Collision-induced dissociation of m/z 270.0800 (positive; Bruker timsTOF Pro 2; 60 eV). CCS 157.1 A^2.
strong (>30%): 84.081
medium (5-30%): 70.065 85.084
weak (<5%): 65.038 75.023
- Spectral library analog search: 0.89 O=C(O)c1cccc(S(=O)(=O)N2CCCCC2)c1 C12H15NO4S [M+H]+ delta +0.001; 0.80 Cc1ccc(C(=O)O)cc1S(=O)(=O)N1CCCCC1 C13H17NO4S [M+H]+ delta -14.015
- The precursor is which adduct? [M+H]+
- Write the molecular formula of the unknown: C12H15NO4S
- What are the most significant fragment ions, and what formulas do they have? 84.081 C5H10N+, 70.065 C4H8N+
- Molecular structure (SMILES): O=C(O)c1ccc(S(=O)(=O)N2CCCCC2)cc1
